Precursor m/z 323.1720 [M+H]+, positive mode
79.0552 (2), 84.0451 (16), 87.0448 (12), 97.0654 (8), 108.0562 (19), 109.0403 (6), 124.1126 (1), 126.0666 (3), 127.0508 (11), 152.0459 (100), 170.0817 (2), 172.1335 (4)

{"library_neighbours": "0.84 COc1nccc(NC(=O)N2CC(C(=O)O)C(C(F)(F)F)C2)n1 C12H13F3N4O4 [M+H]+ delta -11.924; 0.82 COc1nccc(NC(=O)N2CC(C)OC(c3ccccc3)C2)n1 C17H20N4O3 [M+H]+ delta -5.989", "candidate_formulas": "C12H23FN4O5 (-1.6 ppm), C15H22N4O4 (+1.9 ppm), C18H21F3N2 (-3.0 ppm), C10H22F4N4O3 (+6.0 ppm), C10H20F2N8O2 (-9.3 ppm); 26 CHNOPSFCl formulas within 10 ppm", "formula": "C15H22N4O4", "fragments": "152.0459 C6H6N3O2+; 108.0562 C5H6N3+; 84.0451 C4H6NO+", "smiles": "COc1nccc(NC(=O)N2CC(C)OC3(CCOCC3)C2)n1", "instrument": "Bruker timsTOF Pro 2", "collision_energy": "40 eV", "ccs": "181.8"}
